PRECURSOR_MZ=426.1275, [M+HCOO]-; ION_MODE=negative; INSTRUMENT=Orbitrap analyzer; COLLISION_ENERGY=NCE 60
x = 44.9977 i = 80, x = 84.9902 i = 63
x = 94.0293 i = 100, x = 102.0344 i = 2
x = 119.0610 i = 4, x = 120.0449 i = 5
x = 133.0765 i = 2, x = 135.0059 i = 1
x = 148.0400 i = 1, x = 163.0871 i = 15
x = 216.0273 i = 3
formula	C18H18F3N3O3
precursor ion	C19H19F3N3O5-
fragments	163.0871 C9H11N2O-; 120.0449 C7H6NO-; 119.0610 C7H7N2-; 84.9902 CF3O-
smiles	O=C(NCc1ccc(OC(F)(F)F)cc1)c1cncc(N2CCOCC2)c1
